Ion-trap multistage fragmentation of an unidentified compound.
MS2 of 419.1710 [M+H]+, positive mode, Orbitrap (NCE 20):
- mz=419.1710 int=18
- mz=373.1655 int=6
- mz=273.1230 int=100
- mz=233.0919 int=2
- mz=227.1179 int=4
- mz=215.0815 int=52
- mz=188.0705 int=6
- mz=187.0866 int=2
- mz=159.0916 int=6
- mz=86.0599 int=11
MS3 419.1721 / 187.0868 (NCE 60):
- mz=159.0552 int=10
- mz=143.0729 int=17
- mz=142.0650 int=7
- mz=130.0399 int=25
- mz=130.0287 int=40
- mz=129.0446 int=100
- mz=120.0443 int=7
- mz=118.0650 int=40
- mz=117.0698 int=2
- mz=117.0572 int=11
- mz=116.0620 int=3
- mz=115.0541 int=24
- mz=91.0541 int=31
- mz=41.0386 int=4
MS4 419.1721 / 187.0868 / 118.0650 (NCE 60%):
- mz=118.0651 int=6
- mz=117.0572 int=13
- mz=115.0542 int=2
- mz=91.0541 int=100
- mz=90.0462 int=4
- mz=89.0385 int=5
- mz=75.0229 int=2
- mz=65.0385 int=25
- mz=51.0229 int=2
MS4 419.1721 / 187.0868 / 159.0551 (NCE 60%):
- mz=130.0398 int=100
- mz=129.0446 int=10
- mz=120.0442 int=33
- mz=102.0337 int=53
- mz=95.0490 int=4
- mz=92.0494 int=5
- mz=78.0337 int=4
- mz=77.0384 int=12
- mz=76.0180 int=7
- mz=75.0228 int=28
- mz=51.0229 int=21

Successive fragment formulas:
C23H23N4O4+, minus C12H12N2O3 gives C11H11N2O+, minus C3H3NO gives C8H8N+
C23H23N4O4+, minus C12H12N2O3 gives C11H11N2O+, minus C2H4 gives C9H7N2O+
formula	C23H22N4O4
class	Organic acids and derivatives > Carboxylic acids and derivatives
smiles	O=C(CCCn1cnc2ccccc2c1=O)NC(Cc1c[nH]c2ccccc12)C(=O)O
